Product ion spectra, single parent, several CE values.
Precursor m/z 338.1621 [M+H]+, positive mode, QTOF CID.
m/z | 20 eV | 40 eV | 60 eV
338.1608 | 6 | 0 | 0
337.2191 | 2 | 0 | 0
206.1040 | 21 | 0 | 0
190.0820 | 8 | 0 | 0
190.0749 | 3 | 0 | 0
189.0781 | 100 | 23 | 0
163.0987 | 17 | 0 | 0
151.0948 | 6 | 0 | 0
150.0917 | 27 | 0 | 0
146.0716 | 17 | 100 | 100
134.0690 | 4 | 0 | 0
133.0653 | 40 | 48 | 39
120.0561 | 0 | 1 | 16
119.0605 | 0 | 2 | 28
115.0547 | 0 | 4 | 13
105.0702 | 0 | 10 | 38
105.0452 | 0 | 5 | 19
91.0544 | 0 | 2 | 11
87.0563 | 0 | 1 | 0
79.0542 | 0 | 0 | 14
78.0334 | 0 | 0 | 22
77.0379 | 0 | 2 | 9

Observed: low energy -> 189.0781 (C9H9N4O+) base peak; high energy -> 146.0716 (C8H8N3+) base peak.
{"fragments": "206.1040 C9H12N5O+; 189.0781 C9H9N4O+; 163.0987 C8H11N4+; 150.0917 C9H12NO+; 146.0716 C8H8N3+; 133.0653 C9H9O+; 120.0561 C6H6N3+; 119.0605 C7H7N2+", "formula": "C18H19N5O2", "smiles": "OC1Cc2ccccc2C1NC(=O)NCCNc1ncccc1C#N"}
